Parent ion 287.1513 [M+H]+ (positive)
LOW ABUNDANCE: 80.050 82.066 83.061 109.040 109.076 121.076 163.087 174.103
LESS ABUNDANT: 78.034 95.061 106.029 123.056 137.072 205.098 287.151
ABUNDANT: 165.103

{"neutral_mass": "286.1430", "formula": "C15H18N4O2", "fragments": "205.098 C11H13N2O2+; 165.103 C9H13N2O+; 137.072 C7H9N2O+; 123.056 C6H7N2O+; 109.076 C6H9N2+; 106.029 C6H4NO+; 95.061 C5H7N2+; 78.034 C5H4N+", "smiles": "Cn1cc(C2OCCCC2NC(=O)c2ccncc2)cn1", "instrument": "Bruker timsTOF Pro 2", "collision_energy": "stepped 20/40/60 eV"}
